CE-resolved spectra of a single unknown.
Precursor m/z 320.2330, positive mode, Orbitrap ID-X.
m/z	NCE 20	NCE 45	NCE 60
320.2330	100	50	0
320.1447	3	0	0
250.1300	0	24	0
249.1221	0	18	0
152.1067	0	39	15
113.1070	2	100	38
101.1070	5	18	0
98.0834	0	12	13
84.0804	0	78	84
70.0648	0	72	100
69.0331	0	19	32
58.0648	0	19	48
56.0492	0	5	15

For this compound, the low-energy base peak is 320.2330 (C18H30N3O2+) and the high-energy base peak is 70.0648 (C4H8N+).
{"adduct": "[M+H]+", "formula": "C18H29N3O2", "smiles": "CN1CCN(CC#CCOC2CCN(C(=O)C3CC3)CC2)CC1"}
